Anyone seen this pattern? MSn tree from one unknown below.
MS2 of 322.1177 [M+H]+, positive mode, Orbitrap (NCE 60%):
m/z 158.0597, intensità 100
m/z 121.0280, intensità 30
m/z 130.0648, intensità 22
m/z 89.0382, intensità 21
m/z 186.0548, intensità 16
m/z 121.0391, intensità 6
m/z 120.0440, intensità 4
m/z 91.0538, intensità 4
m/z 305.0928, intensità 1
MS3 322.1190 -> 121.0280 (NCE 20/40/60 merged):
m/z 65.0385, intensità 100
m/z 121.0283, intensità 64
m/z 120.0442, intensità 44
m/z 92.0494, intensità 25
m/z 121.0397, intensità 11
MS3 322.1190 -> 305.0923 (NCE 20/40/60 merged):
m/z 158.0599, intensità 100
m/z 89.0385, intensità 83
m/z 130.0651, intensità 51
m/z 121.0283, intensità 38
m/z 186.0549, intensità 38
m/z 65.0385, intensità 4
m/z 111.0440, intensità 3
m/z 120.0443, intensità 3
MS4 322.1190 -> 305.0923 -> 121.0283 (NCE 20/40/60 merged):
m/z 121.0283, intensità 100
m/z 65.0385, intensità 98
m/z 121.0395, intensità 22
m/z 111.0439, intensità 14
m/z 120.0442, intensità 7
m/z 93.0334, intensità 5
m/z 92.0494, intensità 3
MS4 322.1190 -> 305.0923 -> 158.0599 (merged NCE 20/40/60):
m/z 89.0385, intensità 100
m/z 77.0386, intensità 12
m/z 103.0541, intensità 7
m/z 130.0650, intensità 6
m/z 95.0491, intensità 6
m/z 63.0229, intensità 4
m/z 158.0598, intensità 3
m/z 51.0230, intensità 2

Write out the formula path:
C18H16N3O3+ -(H3N)-> C18H13N2O3+ -(C8H5NO2)-> C10H8NO+
{"formula": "C18H15N3O3", "smiles": "c1ccc2c(c1)c(C(=O)Nc1ccc(C(N)=O)cc1)cc(=O)n2C"}
